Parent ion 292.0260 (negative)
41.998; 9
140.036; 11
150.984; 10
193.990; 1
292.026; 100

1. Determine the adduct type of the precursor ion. [M-H]-
2. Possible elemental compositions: C11H10F3NO3S (-0.2 ppm), C10H13Cl2N3O3 (-0.4 ppm), C9H4F5N5O (-1.1 ppm), C8H9ClFN5O4 (+1.9 ppm), C14H12FNOS2 (-4.0 ppm); 27 CHNOPSFCl formulas within 5 ppm
3. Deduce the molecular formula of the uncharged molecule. C11H10F3NO3S
4. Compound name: 1-({[4-(trifluoromethyl)thiophen-3-yl]formamido}methyl)cyclopropane-1-carboxylic acid
5. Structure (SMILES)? O=C(NCC1(C(=O)O)CC1)c1cscc1C(F)(F)F
6. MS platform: Orbitrap ID-X
7. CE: NCE 20
